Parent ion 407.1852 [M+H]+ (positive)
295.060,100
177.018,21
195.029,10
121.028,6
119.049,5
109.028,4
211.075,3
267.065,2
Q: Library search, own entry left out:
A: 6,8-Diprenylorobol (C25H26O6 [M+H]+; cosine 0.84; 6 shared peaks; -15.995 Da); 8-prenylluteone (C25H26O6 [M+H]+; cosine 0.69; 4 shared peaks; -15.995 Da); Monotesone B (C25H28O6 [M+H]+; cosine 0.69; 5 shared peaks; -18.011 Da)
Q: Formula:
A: C25H26O5
Q: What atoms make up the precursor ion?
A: C25H27O5+
Q: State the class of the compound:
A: Isoflavonoids / Isoflavans
Q: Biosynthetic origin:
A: Shikimates and Phenylpropanoids > Isoflavonoids
Q: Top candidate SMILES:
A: CC(C)=CCc1c(O)c(CC=C(C)C)c2occ(-c3ccc(O)cc3)c(=O)c2c1O
Q: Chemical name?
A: 6,8-diprenylgenistein
Q: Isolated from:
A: Millettia pachycarpa, Glycyrrhiza uralensis, Glycyrrhiza inflata and others
Q: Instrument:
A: Orbitrap ID-X
Q: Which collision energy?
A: NCE 60
